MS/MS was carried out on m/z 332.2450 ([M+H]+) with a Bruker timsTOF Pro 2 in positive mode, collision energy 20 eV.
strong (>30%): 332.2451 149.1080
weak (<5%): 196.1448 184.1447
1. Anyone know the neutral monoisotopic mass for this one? 331.2372
2. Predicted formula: C18H29N5O
3. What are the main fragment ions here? 184.1447 C9H18N3O+, 149.1080 C9H13N2+
4. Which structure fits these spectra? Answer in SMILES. Cc1nc2n(c1CN1CCN(C3CCN(C)C3=O)CC1)CCCC2
